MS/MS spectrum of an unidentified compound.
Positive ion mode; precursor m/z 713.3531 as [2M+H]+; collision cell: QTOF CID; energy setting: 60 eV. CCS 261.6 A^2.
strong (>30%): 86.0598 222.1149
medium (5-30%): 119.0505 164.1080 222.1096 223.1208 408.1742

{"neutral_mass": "356.1736", "precursor_ion": "C40H49N4O8+", "fragments": "164.1080 C10H14NO+, 119.0505 C8H7O+, 86.0598 C4H8NO+", "formula": "C20H24N2O4", "rdbe": "10", "groups": "amide; methoxy; secondary amine; benzene ring", "smiles": "CCNC(=O)COc1ccc(CNC2COc3ccccc32)cc1OC", "name": "2-(4-{[(2,3-dihydro-1-benzofuran-3-yl)amino]methyl}-2-methoxyphenoxy)-N-ethylacetamide"}
